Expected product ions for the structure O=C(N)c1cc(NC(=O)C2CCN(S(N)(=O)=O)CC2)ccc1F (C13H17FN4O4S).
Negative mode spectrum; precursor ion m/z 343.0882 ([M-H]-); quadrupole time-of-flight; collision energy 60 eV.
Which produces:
# m/e,I
110.042,100
77.966,52
153.046,17
221.109,16
264.115,11
201.102,5
151.087,4
90.035,3
219.095,2
CCS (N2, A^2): 170.6
